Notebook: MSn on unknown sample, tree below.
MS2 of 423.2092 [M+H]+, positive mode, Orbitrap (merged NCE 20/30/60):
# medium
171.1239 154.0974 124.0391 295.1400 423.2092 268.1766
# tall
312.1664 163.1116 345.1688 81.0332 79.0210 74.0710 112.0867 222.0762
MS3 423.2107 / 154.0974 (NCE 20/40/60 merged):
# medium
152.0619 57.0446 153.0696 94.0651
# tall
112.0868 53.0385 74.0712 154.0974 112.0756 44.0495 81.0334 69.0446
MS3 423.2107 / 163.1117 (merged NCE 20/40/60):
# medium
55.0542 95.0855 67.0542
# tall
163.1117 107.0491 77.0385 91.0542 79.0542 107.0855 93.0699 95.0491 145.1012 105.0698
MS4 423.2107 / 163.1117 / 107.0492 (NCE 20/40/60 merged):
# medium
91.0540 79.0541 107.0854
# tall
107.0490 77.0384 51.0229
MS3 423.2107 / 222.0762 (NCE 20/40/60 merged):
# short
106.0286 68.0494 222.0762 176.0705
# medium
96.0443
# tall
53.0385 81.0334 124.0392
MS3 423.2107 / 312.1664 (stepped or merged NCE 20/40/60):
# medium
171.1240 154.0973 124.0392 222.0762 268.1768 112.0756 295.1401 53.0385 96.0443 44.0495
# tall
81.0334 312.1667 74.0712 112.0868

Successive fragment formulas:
C17H27N8O5+, minus C10H15N5O4 gives C7H12N3O+
C17H27N8O5+, minus C6H15N7O gives C11H12NO4+
C17H27N8O5+, minus C4H5N3O gives C13H22N5O4+
Formula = C17H26N8O5
Class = Carboxylic acids and derivatives
Np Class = Carbohydrates / Nucleosides / Pyrimidine nucleos(t)ides
Name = Blasticidin S
Smiles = CN(CCC(N)CC(=O)NC1C=CC(n2ccc(N)nc2=O)OC1C(=O)O)C(=N)N
Main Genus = Streptomyces
